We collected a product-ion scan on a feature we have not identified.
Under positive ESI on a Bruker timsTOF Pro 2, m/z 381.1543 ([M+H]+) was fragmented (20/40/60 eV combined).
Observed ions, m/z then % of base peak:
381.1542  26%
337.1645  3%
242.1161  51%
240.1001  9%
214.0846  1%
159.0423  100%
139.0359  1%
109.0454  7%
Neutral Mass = 380.1460
Precursor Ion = C18H20F3N4O2+
Fragments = 242.1161 C13H15F3N+, 240.1001 C13H13F3N+, 159.0423 C8H6F3+
Formula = C18H19F3N4O2
Smiles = O=C(O)c1ccc(NC2CCN(Cc3cccc(C(F)(F)F)c3)CC2)nn1
